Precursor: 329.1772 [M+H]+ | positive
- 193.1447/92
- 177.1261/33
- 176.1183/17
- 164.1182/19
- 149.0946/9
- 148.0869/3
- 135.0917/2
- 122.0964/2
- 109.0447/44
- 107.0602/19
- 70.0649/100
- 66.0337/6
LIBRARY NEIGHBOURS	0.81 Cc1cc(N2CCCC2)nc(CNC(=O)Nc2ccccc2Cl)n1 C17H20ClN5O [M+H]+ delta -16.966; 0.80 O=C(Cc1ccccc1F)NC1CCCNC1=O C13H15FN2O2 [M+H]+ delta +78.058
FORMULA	C18H21FN4O
DIAGNOSTIC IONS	109.0447 = fluorobenzyl, 70.0649 = pyrrolinium (proline/pyrrolidine immonium)
SMILES	Cc1cc(N2CCCC2)nc(CNC(=O)Cc2ccc(F)cc2)n1
INSTRUMENT	Orbitrap ID-X
COLLISION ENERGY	60% (normalized)
